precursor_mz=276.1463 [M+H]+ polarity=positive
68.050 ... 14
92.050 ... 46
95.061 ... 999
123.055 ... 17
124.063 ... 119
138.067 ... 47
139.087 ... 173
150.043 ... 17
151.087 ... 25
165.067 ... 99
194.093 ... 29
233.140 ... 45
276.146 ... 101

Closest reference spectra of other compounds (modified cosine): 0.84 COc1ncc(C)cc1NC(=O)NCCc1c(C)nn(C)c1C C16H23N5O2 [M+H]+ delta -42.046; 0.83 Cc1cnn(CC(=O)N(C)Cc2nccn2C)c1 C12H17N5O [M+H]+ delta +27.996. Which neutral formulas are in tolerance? C8H20F3N5S (-0.5 ppm), C13H17N5O2 (+2.9 ppm), C13H25NOS2 (+4.6 ppm), C10H21ClF3N3 (+5.1 ppm), C8H17F4N5O (+7.6 ppm); 12 CHNOPSFCl formulas within 10 ppm. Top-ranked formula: C13H17N5O2. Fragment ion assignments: 165.067 C8H9N2O2+, 139.087 C7H11N2O+, 138.067 C6H8N3O+, 95.061 C5H7N2+, 92.050 C6H6N+. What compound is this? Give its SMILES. COc1ccc(C)nc1NC(=O)NCc1ccnn1C. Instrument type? Bruker timsTOF Pro 2. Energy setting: 20/40/60 eV combined. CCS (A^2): 161.6.
